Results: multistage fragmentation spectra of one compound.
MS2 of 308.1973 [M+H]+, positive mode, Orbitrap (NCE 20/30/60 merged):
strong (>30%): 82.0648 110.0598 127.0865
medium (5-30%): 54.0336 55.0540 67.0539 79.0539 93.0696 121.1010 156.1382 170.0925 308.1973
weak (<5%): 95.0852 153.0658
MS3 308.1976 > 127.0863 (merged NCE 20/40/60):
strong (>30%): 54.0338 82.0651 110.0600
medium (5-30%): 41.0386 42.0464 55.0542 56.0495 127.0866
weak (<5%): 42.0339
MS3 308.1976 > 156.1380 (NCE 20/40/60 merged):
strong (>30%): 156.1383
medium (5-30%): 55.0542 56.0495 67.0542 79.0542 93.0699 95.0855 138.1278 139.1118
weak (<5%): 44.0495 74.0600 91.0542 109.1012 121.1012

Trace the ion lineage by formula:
C16H26N3O3+ -(C10H15NO2)-> C6H11N2O+
C16H26N3O3+ -(C7H8N2O2)-> C9H18NO+
Q: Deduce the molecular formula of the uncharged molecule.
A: C16H25N3O3
Q: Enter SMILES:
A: CCc1nc(CNC(=O)NC2CCOC23CCCCC3)co1
